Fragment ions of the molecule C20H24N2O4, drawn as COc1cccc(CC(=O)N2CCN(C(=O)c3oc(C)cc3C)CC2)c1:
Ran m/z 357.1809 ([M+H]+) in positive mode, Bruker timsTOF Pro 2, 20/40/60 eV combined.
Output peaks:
77.0386 2 C6H5+
91.0544 5 C7H7+
113.0711 6 C5H9N2O+
121.0649 17 C8H9O+
123.0443 100 C7H7O2+
209.1289 22 C11H17N2O2+
261.1237 12 C14H17N2O3+
271.0968 4
357.1815 14 C20H25N2O4+
